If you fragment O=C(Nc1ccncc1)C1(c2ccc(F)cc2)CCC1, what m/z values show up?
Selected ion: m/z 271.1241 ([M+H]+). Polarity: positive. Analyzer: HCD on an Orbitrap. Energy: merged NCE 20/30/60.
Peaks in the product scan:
tall (above 30% of base peak): 271.1239 [C16H16FN2O+]	121.0443 [C8H6F+]	149.0757 [C10H10F+]	109.0443 [C7H6F+]	96.0439 [C5H6NO+]	95.0599 [C5H7N2+]	243.0925 [C14H12FN2O+]
medium (5-30%): 129.0693 [C10H9+]	134.0521 [C9H7F+]
short (below 5%): 147.0599 [C10H8F+]	129.0442 [C8H5N2+]	91.0538	215.0977 [C13H12FN2+]
